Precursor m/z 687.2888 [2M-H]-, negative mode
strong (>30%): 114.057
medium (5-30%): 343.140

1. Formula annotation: C17H20N4O4
2. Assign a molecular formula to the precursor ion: C34H39N8O8-
3. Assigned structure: COc1ccc(Cn2ccc(NC(=O)N3CCC(C(=O)O)C3)n2)cc1
4. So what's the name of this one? 1-({1-[(4-methoxyphenyl)methyl]-1H-pyrazol-3-yl}carbamoyl)pyrrolidine-3-carboxylic acid
5. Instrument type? Bruker timsTOF Pro 2
6. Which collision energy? stepped 20/40/60 eV
7. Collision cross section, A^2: 255.5
